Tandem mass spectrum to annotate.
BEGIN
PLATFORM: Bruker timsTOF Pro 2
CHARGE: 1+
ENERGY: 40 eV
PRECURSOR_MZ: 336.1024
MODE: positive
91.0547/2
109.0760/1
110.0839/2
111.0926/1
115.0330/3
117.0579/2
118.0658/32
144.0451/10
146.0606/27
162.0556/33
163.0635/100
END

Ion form [M+H]+; neutral M computed as 336.1024 - 1.0073 = 335.0951.
With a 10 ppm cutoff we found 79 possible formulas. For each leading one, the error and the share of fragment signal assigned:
C16H13N7S -0.6 ppm, 100%
C10H12F3N7O3 -0.7 ppm, 100%
C15H17N3O4S +3.4 ppm, 100%
Spectrum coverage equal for C15H17N3O4S and C16H13N7S. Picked C15H17N3O4S, +3.4 ppm, RDBE 9.
Fragment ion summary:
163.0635 C9H9NO2+, loss of C6H9N2O2S
162.0556 C9H8NO2+, loss of C6H10N2O2S
146.0606 C9H8NO+, loss of C6H10N2O3S
144.0451 C9H6NO+, loss of C6H12N2O3S
118.0658 C8H8N+, loss of C7H10N2O4S
115.0330 C4H7N2S+, loss of C11H11NO4
Substructures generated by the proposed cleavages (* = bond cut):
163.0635 *N1CCc2cc(C(=O)O)ccc21
162.0556 *N1CCc2cc(C(=O)O)ccc21
146.0606 *C(=O)c1ccc2c(c1)CCN2*
144.0451 *C(=O)c1ccc2c(c1)CCN2*
The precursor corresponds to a C15H17N3O4S species with structure CCn1cc(S(=O)(=O)N2CCc3cc(C(=O)O)ccc32)nc1C.
